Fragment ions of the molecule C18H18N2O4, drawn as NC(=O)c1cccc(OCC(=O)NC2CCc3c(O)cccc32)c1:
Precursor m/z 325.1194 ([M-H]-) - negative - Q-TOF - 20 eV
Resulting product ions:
**above 30% of base peak** 193.0615 325.1204
**5-30%** 131.0500 135.0562 136.0413
**below 5%** 267.1151
